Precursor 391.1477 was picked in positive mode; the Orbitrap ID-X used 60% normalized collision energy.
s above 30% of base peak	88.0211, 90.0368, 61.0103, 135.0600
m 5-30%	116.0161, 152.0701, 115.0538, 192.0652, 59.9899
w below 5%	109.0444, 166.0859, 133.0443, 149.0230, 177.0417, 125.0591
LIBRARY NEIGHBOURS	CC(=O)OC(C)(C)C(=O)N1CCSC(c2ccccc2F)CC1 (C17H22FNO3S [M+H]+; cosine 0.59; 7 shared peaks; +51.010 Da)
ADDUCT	[M+H]+
FORMULA	C20H23FN2O3S
RDBE	10
GROUPS	methoxy; urea; thioether; benzene ring; aryl fluoride
SMILES	COc1ccc(NC(=O)N2CCSC(c3ccccc3F)CC2)cc1OC
